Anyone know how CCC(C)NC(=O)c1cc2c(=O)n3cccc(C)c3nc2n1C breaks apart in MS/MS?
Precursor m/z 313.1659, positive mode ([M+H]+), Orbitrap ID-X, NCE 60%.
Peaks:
57.0699   128 C4H9+; 68.0495   96 C4H6N+; 92.0497   56; 110.0602   447; 143.0606   536; 145.0763   232; 155.0606   114; 159.0919   58; 169.0764   178; 171.0795   152; 184.0872   121 C11H10N3+; 186.1029   1000 C11H12N3+; 199.0744   326; 212.0822   180 C12H10N3O+; 213.0900   183; 214.0979   850 C12H12N3O+; 226.0615   101 C12H8N3O2+; 240.0770   65 C13H10N3O2+; 242.0800   157 C12H10N4O2+; 257.1035   291 C13H13N4O2+.
